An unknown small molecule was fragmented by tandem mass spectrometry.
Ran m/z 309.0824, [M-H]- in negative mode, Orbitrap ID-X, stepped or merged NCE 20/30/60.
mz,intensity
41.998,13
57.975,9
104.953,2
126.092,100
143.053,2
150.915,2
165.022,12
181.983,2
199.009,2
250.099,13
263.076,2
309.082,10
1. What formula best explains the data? C15H19ClN2OS
2. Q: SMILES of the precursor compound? Cc1ccc(NC(=S)NC(=O)C2CCCCC2)cc1Cl
3. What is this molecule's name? N-[(3-chloro-4-methylphenyl)carbamothioyl]cyclohexanecarboxamide
